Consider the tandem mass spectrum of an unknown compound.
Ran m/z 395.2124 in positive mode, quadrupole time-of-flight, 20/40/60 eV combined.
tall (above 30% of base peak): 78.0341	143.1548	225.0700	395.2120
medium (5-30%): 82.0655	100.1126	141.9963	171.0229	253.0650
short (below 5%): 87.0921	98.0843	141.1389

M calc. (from [M+H]+): 395.2124 - 1.0073 = 394.2051 Da
Of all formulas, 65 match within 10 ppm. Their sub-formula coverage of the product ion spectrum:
C27H26N2O +1.5 ppm, 94%
C19H30N4O3S +3.2 ppm, 100%
C13H31N8O2PS +5.8 ppm, 97%
Result: C19H30N4O3S (+3.2 ppm, RDBE 7). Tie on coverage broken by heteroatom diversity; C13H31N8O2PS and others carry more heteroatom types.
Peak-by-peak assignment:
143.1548 C8H19N2+, loss of C11H12N2O3S
141.9963 C5H4NO2S+, loss of C14H27N3O
141.1389 C8H17N2+, loss of C11H14N2O3S
100.1126 C6H14N+, loss of C13H17N3O3S
98.0843 C5H10N2+, loss of C14H21N2O3S
87.0921 C4H11N2+, loss of C15H20N2O3S
82.0655 C5H8N+, loss of C14H23N3O3S
78.0341 C5H4N+, loss of C14H27N3O3S
Fragment-to-structure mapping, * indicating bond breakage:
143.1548 *N1CCN(C)CC1C(C)C
141.9963 *S(=O)(=O)c1cccnc1
141.1389 *N1CCN(C)CC1C(C)C
100.1126 *C(CN(*)C)C(C)C
All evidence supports C19H30N4O3S with the connectivity CC(C)C1CN(C)CCN1C(=O)C1CCN(S(=O)(=O)c2cccnc2)CC1.
